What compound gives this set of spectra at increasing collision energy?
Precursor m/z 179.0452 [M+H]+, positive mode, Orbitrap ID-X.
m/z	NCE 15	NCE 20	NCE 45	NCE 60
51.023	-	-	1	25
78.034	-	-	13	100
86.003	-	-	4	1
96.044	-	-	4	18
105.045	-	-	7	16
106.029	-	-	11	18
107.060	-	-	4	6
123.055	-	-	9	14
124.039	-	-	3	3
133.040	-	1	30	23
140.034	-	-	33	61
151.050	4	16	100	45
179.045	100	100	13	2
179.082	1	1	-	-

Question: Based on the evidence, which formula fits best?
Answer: C8H6N2O3
Question: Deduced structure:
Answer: c1cc2nc(O)cn2cc1C(=O)O
